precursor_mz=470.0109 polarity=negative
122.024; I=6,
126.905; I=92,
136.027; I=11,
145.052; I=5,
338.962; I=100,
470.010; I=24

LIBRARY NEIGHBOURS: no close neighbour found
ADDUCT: [M]-
FORMULA: C19H13IN5O2+
FRAGMENTS: 145.052 C7H5N4-; 126.905 I-; 122.024 C6H4NO2-
SMILES: O=[N+]([O-])c1ccc(-[n+]2nc(-c3ccccc3)nn2-c2ccc(I)cc2)cc1
NAME: Iodonitrotetrazolium
INSTRUMENT: Orbitrap ID-X, MSn scans merged into one pseudo-MS2
COLLISION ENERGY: merged NCE 20/30/40/60
